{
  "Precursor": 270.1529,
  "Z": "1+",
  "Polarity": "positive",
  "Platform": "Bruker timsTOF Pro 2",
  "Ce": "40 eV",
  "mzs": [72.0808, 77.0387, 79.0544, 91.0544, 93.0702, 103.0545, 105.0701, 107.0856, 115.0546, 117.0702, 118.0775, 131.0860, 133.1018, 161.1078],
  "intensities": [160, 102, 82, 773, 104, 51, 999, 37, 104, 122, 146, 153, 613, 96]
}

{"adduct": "[M+H]+", "neutral_mass": "269.1449", "precursor_ion": "C14H24NO2S+", "fragments": "133.1018 C10H13+, 131.0860 C10H11+, 72.0808 C4H10N+", "diagnostic_ions": "77.0387 = phenyl", "formula": "C14H23NO2S", "rdbe": "4", "groups": "sulfonamide, benzene ring", "smiles": "CCN(CC)S(=O)(=O)c1ccc(C(C)(C)C)cc1"}
